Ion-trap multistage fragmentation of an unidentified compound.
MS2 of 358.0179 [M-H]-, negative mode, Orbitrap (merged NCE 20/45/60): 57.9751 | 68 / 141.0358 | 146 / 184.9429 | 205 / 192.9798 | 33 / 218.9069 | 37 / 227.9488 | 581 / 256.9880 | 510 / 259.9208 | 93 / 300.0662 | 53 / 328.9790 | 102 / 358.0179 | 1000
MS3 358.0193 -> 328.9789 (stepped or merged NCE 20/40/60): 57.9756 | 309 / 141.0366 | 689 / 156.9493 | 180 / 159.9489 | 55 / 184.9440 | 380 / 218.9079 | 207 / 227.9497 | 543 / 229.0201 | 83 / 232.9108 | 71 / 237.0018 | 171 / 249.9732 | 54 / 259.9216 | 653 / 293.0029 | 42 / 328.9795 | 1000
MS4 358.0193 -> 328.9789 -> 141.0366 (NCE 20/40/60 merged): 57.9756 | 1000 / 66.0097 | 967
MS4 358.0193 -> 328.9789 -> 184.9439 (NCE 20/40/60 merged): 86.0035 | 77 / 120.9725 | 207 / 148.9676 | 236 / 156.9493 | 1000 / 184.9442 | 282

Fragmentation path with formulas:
C14H14Cl2N3O2S- -(C2H5)-> C12H9Cl2N3O2S- -(C7H2Cl2O2)-> C5H7N3S-
C14H14Cl2N3O2S- -(C2H5)-> C12H9Cl2N3O2S- -(C5H8N2OS)-> C7HCl2NO-
What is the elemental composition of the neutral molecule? C14H15Cl2N3O2S
Assigned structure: CCOc1c(Cl)cc(C(=O)Nc2nnc(C(C)C)s2)cc1Cl
